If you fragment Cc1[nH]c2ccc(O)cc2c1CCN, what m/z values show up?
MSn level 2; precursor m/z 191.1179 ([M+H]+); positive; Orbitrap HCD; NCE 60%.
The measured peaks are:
INTENSE | 159.0679
MODERATE | 128.0619, 129.0697, 130.0650, 131.0728, 146.0964, 174.0916
FAINT | 105.0697, 131.0491, 133.0521, 146.0601, 158.0600
